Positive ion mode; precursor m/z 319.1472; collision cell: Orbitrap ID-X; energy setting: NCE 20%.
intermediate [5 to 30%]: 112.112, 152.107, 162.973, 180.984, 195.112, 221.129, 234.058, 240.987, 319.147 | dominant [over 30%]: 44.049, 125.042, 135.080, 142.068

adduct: [M+H]+
formula: C17H22N2O2S
smiles: COc1ccc(CCNC(=O)NC(C)Cc2cccs2)cc1
